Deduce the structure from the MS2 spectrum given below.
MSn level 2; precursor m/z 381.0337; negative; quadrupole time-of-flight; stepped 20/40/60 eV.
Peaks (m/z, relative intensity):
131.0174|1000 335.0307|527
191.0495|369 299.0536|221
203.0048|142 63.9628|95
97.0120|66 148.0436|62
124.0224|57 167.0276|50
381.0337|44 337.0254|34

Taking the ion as [M+HCOO]-, the neutral mass is 381.0337 - 44.9982 = 336.0355 Da.
Formula: C12H17ClN2O3S2, -4.2 ppm, RDBE 5 (one of 124 candidates at 10 ppm).
Breaking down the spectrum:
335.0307 C12H16ClN2O3S2-, loss of formic acid from the adduct (CH2O2)
299.0536 C12H15N2O3S2-, loss of CH3ClO2
203.0048 C7H8ClN2OS-, loss of C6H10O4S
191.0495 C6H11N2O3S-, loss of C7H7ClO2S
148.0436 C5H10NO2S-, loss of C8H8ClNO3S
131.0174 C5H7O2S-, loss of C8H11ClN2O3S
124.0224 C6H6NS-, loss of C7H12ClNO5S
97.0120 C5H5S-, loss of C8H13ClN2O5S
63.9628 O2S-, loss of C13H18ClN2O3S
Proposed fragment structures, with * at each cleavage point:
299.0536 *c1ccc(CCNC(=O)NC2CCCS(=O)(=O)C2)s1
203.0048 *NC(=O)NCCc1ccc(Cl)s1
191.0495 *NC(=O)NC1CCCS(=O)(=O)C1
148.0436 *NC1CCCS(=O)(=O)C1
Best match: 3-[2-(5-chlorothiophen-2-yl)ethyl]-1-(1,1-dioxo-1lambda6-thian-3-yl)urea (C12H17ClN2O3S2), SMILES N(C(=O)NCCc1ccc(Cl)s1)C1CCCS(=O)(=O)C1
